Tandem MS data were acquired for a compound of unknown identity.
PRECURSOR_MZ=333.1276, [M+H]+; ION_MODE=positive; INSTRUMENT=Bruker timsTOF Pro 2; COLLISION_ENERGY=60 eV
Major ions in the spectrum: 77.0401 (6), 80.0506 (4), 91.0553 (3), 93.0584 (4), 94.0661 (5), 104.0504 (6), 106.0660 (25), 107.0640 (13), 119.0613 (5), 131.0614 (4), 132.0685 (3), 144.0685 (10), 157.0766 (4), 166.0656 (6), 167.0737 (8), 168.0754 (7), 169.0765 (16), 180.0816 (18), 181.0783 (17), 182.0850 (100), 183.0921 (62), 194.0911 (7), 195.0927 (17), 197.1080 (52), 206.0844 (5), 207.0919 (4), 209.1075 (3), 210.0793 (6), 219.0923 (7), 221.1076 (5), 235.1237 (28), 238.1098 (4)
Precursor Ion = C17H21N2O3S+
Fragments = 235.1237 C16H15N2+, 219.0923 C15H11N2+, 197.1080 C13H13N2+, 195.0927 C13H11N2+, 183.0921 C12H11N2+, 180.0816 C13H10N+, 106.0660 C7H8N+, 77.0401 C6H5+
Formula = C17H20N2O3S
Groups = amide, aniline nitrogen, benzene ring
Smiles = CC(C(=O)Nc1ccccc1N(C)c1ccccc1)S(C)(=O)=O
